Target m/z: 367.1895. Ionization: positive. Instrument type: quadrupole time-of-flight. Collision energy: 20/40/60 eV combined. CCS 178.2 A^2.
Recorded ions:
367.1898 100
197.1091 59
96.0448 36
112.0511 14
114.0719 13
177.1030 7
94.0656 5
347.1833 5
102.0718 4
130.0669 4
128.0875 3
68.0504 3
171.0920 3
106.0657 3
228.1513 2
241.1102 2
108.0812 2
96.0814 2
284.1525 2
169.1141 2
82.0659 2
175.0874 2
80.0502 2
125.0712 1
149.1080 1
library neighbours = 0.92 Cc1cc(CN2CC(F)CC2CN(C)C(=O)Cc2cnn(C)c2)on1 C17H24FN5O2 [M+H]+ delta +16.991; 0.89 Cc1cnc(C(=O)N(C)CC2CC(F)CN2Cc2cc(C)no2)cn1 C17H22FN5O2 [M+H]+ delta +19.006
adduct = [M+H]+
neutral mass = 366.1816
formula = C16H23FN6O3
fragments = 197.1091 C10H14FN2O+; 114.0719 C6H9FN+; 96.0448 C5H6NO+
smiles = Cc1cc(CN2CC(F)CC2CN(C)C(=O)Cn2ncn(C)c2=O)on1
